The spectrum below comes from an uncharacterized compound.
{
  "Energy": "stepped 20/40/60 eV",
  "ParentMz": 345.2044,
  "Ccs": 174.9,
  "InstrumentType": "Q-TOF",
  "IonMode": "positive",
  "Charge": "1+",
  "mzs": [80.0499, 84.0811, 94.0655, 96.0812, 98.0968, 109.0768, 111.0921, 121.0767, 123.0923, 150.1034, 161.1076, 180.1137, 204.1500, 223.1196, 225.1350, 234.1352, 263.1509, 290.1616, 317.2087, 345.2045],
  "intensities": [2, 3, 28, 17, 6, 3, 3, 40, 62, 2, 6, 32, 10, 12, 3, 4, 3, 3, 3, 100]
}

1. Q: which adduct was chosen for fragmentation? [M+H]+
2. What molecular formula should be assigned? C17H24N6O2
3. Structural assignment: CCc1ncc(CNC2CCCCN(Cc3nc(C)no3)C2=O)cn1
